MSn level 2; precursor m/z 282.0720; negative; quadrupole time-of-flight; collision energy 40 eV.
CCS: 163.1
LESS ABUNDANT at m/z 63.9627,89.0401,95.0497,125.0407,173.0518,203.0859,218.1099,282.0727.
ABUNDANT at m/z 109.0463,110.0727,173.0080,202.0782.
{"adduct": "[M-H]-", "formula": "C12H14FN3O2S", "smiles": "Cc1cc(NS(=O)(=O)c2ccc(C)c(F)c2)n(C)n1", "name": "N-(1,3-dimethyl-1H-pyrazol-5-yl)-3-fluoro-4-methylbenzene-1-sulfonamide"}
